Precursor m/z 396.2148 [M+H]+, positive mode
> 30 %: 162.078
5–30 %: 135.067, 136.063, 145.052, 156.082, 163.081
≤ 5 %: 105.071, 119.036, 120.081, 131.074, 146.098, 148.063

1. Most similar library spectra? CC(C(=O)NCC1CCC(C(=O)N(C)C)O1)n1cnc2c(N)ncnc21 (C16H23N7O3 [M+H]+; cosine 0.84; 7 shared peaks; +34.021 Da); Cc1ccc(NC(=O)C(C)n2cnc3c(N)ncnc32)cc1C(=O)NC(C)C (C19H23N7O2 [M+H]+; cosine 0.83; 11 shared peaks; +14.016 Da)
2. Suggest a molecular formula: C20H25N7O2
3. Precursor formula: C20H26N7O2+
4. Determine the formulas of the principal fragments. 162.078 C7H8N5+, 156.082 C11H10N+, 148.063 C6H6N5+, 146.098 C10H12N+, 145.052 C7H5N4+, 136.063 C5H6N5+, 131.074 C9H9N+
5. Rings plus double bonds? 12
6. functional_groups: amide, tertiary amine, benzene ring, morpholine, imidazole, pyrimidine
7. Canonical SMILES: Cc1ccc(CN2CCOCC2)cc1NC(=O)C(C)n1cnc2c(N)ncnc21
8. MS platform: Bruker timsTOF Pro 2
9. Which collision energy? 60 eV
10. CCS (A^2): 197.4
